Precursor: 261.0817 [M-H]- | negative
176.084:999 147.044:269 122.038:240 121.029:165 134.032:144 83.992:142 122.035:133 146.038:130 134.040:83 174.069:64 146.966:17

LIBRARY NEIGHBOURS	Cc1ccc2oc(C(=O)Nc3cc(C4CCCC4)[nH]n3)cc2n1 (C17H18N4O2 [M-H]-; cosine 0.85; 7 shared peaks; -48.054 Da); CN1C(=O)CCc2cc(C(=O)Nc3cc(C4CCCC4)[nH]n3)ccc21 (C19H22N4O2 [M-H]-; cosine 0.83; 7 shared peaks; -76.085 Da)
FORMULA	C12H14N4OS
PRECURSOR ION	C12H13N4OS-
SMILES	O=C(Nc1cc(C2CCCC2)[nH]n1)c1cscn1
INSTRUMENT	Bruker timsTOF Pro 2
COLLISION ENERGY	60 eV
CCS	166.3
